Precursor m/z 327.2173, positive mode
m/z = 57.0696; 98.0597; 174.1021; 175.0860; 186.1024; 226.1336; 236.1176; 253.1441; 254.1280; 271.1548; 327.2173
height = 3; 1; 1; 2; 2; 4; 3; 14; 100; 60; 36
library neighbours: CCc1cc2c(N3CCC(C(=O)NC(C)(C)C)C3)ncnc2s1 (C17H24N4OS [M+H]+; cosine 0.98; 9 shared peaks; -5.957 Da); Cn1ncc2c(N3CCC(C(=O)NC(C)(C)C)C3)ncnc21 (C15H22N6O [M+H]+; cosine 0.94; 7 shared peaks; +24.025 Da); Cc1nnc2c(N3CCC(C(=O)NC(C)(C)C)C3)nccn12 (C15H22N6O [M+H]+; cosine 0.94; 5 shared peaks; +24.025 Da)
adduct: [M+H]+
neutral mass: 326.2107
candidate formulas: C19H34S2 (-0.5 ppm), C19H26N4O (-2.0 ppm), C12H23FN10 (+2.8 ppm); 11 CHNOPSFCl formulas within 5 ppm
formula: C19H26N4O
fragments: 271.1548 C15H19N4O+, 254.1280 C15H16N3O+, 253.1441 C15H17N4+, 236.1176 C15H14N3+, 226.1336 C14H16N3+
neutral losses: C4H8 (butene) to 271.1548
smiles: Cc1cc(C)c2ccc(N3CCC(C(=O)NC(C)(C)C)C3)nc2n1
instrument: Orbitrap ID-X
collision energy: NCE 45%
